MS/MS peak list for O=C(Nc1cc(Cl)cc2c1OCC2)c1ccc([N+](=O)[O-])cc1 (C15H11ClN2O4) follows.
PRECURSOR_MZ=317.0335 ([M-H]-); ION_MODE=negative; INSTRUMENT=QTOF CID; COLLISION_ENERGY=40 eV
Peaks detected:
+++ 30-100% | 122.025, 194.001
++ 5-30% | 92.027, 257.026, 317.033
+ 0-5% | 102.035, 158.025, 271.041, 287.022
Collision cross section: 173.2
